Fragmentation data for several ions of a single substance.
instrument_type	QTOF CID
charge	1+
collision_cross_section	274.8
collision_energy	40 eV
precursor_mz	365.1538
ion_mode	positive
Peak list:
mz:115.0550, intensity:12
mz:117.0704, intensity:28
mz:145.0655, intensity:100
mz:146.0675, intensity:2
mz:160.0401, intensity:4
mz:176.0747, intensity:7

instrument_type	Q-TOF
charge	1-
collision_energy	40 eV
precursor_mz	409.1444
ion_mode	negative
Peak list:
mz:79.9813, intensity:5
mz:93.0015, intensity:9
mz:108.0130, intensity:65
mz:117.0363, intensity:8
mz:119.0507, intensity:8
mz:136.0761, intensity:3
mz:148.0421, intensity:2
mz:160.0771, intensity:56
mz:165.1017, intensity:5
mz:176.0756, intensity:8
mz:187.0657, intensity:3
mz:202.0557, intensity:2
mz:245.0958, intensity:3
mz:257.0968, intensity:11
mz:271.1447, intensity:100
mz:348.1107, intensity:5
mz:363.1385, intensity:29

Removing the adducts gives 364.1465 from 365.1538 as [M+H]+, 364.1462 from 409.1444 as [M+HCOO]-.
{"formula": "C18H24N2O4S", "fragments": "from the [M+H]+ precursor, 176.0747 C7H14NO2S+; 145.0655 C10H9O+; 117.0704 C9H9+; 115.0550 C9H7+", "smiles": "CCS(=O)(=O)N1CCC(C(=O)NC(C)c2cc3ccccc3o2)CC1"}
